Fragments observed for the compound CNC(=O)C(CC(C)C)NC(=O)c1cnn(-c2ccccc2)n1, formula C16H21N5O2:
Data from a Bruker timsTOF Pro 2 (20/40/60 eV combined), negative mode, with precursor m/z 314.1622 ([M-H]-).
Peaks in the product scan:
Big peaks [30-100%]: 92.051 112.028 117.046 144.057 169.098 314.163
